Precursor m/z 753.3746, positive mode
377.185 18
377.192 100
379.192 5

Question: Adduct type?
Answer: [2M+H]+
Question: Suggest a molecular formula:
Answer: C20H28N2O3S
Question: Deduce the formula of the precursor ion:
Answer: C40H57N4O6S2+
Question: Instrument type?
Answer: Bruker timsTOF Pro 2
Question: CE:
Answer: 20 eV
Question: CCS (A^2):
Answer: 270.3
